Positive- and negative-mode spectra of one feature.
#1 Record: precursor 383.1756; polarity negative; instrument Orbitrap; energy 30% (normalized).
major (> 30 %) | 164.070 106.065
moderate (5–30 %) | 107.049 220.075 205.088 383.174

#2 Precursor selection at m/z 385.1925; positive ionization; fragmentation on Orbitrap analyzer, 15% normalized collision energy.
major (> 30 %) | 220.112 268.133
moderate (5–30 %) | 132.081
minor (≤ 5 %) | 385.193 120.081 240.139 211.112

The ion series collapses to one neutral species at 384.1829 from 383.1756 as [M-H]-; 384.1852 from 385.1925 as [M+H]+.
Neutral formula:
C25H24N2O2
Major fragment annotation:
from the [M-H]- precursor, 205.088 C15H11N-, 164.070 C9H10NO2-, 107.049 C7H7O-, 106.065 C7H8N-
Assigned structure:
Cc1ccccc1OCC(=O)NCC(c1ccccc1)c1c[nH]c2ccccc12
